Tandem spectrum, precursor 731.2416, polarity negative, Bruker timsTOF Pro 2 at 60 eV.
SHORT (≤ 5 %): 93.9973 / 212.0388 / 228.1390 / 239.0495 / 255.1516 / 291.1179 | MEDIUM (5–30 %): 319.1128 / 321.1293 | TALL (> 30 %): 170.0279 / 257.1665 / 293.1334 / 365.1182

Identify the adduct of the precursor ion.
[2M-H]-
Identify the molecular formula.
C17H22N2O5S
Product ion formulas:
170.0279 C7H8NO2S-, 93.9973 CH4NO2S-
Which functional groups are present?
carboxylic acid; amide; sulfonamide; benzene ring; pyrrolidine
Give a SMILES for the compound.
CNS(=O)(=O)c1ccc(C(=O)N2C(C(=O)O)CC3CCCCC32)cc1
